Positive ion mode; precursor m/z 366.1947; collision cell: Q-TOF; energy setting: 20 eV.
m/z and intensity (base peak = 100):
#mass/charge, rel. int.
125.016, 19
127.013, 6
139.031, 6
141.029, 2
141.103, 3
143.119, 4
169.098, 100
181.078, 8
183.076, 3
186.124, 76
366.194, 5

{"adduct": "[M+H]+", "formula": "C19H28ClN3O2", "name": "N1-[1-(4-chlorophenyl)-3-methylbutyl]-N3-methylpiperidine-1,3-dicarboxamide", "smiles": "CNC(=O)C1CCCN(C(=O)NC(CC(C)C)c2ccc(Cl)cc2)C1"}
